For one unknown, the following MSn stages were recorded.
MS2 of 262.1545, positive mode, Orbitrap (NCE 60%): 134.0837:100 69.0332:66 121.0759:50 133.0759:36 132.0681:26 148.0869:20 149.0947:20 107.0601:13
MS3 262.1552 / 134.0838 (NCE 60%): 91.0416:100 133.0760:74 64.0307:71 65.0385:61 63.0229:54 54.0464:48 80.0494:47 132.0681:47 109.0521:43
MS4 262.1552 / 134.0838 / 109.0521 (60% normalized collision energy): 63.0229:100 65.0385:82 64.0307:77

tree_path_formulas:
C14H20N3O2+, minus C6H10NO2 gives C8H10N2+
Q: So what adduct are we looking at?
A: [M+H]+
Q: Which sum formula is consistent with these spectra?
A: C14H19N3O2
Q: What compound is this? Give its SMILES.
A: C1CC1C(=O)NCc1ccnc(N2CCOCC2)c1
